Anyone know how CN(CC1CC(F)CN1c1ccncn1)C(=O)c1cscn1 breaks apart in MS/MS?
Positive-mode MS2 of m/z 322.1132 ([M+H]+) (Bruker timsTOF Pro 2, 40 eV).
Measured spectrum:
81.0450	3	C4H5N2+
82.0662	11	C5H8N+
83.9910	3
96.0819	4	C6H10N+
108.0564	9
111.9853	78	C4H2NOS+
120.0558	3	C6H6N3+
125.0170	21	C5H5N2S+
132.0558	7	C7H6N3+
133.0762	4	C8H9N2+
134.0725	4
143.0266	3	C5H7N2OS+
160.0874	100	C9H10N3+
173.0707	4
180.0937	77	C9H11FN3+
207.0579	14	C10H11N2OS+
